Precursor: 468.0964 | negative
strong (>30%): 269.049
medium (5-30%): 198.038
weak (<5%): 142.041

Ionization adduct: [M-H]-
Exact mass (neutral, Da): 469.1031
Write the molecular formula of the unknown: C25H19N5OS2
Which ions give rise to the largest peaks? 269.049 C13H9N4OS-, 198.038 C12H8NS-
Propose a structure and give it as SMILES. CCC(Sc1nnc2c(n1)[nH]c1ccccc12)C(=O)N1c2ccccc2Sc2ccccc21
What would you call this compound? inauhzin
Instrument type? Orbitrap ID-X
Which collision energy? NCE 20%
